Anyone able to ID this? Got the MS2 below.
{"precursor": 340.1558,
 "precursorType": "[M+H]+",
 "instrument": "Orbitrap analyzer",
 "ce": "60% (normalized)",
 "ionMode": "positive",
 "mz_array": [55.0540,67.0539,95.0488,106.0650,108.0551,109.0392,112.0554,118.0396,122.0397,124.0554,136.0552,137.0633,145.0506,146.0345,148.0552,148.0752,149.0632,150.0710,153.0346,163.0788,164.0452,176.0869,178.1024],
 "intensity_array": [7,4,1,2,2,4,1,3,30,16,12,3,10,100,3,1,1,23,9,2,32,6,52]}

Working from [M+H]+: M = 340.1558 - 1.0073 = 339.1485 Da.
Against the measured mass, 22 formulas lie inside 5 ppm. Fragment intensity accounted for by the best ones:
C17H22FNO5 +1.0 ppm, 54%
C18H26FNS2 -1.6 ppm, 50%
C13H21N7O2S +2.3 ppm, 70%
C18H18FN5O -3.0 ppm, 87%
C18H23F2NOS +5.0 ppm, 51%
Annotation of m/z 112.0554 as C6H7FN+ requires C18H18FN5O; C13H21N7O2S cannot supply it.
Formula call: C18H18FN5O | -3.0 ppm | RDBE 12
Explained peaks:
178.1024 C11H13FN+, loss of C7H6N4O
176.0869 C11H11FN+, loss of C7H8N4O
150.0710 C9H9FN+, loss of C9H10N4O
146.0345 C7H4N3O+, loss of C11H15FN2
145.0506 C7H5N4+, loss of C11H14FNO
136.0552 C8H7FN+, loss of C10H12N4O
124.0554 C7H7FN+, loss of C11H12N4O
122.0397 C7H5FN+, loss of C11H14N4O
55.0540 C4H7+, loss of C14H12FN5O
Bond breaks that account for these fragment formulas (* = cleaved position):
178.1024 *C1CCCN(c2ccccc2F)C1
176.0869 *C1CCCN(c2ccccc2F)C1
146.0345 *C(=O)c1cnn2cccnc12
Annotation: O=C(NC1CCCN(c2ccccc2F)C1)c1cnn2cccnc12, C18H18FN5O
